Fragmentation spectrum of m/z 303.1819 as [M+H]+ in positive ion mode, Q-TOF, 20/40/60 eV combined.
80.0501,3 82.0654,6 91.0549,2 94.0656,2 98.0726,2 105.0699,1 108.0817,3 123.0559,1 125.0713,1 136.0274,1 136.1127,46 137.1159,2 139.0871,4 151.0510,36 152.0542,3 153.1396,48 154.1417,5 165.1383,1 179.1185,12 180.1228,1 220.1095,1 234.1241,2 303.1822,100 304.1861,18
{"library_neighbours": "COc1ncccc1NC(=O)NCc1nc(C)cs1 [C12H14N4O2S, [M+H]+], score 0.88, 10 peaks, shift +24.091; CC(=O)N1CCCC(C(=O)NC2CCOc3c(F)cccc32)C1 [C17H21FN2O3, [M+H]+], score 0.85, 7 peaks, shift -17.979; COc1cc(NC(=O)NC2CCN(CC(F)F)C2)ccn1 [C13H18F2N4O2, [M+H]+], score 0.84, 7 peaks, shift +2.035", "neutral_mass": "302.1743", "formula": "C16H22N4O2", "smiles": "C#CCCN1CCC(NC(=O)Nc2ccc(OC)nc2)CC1", "name": "1-[1-(but-3-yn-1-yl)piperidin-4-yl]-3-(6-methoxypyridin-3-yl)urea"}
